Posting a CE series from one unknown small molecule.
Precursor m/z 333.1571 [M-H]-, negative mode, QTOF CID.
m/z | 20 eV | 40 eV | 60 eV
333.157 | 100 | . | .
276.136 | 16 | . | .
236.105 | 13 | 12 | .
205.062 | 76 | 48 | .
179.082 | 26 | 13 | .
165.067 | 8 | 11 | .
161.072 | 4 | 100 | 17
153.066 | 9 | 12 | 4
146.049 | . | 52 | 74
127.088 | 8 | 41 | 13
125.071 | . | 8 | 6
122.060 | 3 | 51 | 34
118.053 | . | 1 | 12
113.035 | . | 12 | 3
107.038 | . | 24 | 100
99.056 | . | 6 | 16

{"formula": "C16H22N4O4", "smiles": "CNC(=O)C1CCCN1C(=O)CNC(=O)c1cc(C)nc(OC)c1", "name": "2-methoxy-6-methyl-N-{2-[2-(methylcarbamoyl)pyrrolidin-1-yl]-2-oxoethyl}pyridine-4-carboxamide"}
